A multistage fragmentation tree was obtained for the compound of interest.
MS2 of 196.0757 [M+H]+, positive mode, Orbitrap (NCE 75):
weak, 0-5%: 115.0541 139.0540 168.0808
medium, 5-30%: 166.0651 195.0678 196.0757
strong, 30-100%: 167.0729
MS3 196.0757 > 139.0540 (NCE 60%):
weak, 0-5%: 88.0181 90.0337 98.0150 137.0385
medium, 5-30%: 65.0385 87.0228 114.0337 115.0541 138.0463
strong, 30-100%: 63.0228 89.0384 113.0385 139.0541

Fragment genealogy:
C13H10NO+ -(C2H3NO)-> C11H7+
Formula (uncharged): C13H9NO
Which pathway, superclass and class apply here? Alkaloids; Anthranilic acid alkaloids; Acridone alkaloids
Which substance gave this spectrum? acridone
Can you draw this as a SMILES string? O=c1c2ccccc2[nH]c2ccccc12
